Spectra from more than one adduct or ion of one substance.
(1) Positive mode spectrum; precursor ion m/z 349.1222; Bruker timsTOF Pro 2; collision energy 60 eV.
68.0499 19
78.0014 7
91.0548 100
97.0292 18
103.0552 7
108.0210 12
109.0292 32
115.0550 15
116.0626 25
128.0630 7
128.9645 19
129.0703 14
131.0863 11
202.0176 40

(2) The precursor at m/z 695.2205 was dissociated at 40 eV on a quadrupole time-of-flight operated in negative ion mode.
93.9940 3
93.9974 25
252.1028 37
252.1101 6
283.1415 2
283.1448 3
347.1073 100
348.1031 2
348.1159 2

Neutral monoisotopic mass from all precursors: 348.1149 from 349.1222 as [M+H]+, 348.1139 from 695.2205 as [2M-H]-.
formula: C17H20N2O4S
fragments: from the [M+H]+ precursor, 202.0176 C7H8NO4S+; 116.0626 C9H8+; 109.0292 C6H5O2+; 91.0548 C7H7+; 68.0499 C4H6N+
smiles: CNS(=O)(=O)c1cc(C(=O)NCC2(c3ccccc3)CC2)c(C)o1
name: 2-methyl-5-(methylsulfamoyl)-N-[(1-phenylcyclopropyl)methyl]furan-3-carboxamide
